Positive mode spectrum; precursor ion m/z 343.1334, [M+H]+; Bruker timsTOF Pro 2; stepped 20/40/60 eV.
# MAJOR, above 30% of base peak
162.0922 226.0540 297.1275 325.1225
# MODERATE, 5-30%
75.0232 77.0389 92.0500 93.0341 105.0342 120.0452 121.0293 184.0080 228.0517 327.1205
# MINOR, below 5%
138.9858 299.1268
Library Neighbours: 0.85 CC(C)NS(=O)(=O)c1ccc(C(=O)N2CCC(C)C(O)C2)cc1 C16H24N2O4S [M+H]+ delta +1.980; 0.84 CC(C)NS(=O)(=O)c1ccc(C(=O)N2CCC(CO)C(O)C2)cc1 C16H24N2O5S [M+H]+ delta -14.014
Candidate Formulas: C12H23FN2O6S (+0.1 ppm), C14H20FN4O3P (+1.2 ppm), C15H22N2O5S (+3.5 ppm), C10H23ClN6O3S (+6.0 ppm), C14H25F2O3PS (+9.1 ppm); 73 CHNOPSFCl formulas within 10 ppm
Formula: C15H22N2O5S
Smiles: CC(C)NS(=O)(=O)c1ccc(C(=O)NCC(C)(C)C(=O)O)cc1
Name: 2,2-dimethyl-3-({4-[(propan-2-yl)sulfamoyl]phenyl}formamido)propanoic acid
